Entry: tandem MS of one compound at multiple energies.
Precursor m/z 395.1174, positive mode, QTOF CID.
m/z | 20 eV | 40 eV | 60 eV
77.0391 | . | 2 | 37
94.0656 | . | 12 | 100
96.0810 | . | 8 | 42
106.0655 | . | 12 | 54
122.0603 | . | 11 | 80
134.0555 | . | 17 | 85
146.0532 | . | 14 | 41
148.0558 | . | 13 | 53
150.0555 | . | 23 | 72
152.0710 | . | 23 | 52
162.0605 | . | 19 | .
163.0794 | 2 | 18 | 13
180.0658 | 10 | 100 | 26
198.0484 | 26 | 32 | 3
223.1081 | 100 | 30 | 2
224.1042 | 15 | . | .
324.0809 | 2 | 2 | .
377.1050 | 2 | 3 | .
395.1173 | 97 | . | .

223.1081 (C11H15N2O3+) rules the low-energy spectrum, and 94.0656 (C6H8N+) rules the high-energy one.
Q: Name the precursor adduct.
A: [M+H]+
Q: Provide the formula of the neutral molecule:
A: C19H20ClFN2O4
Q: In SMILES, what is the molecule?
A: n1c(C(=O)N2CCOC(c3ccc(F)c(Cl)c3)C2)coc1C1CCOCC1
Q: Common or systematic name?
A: 2-(3-chloro-4-fluorophenyl)-4-[2-(oxan-4-yl)-1,3-oxazole-4-carbonyl]morpholine
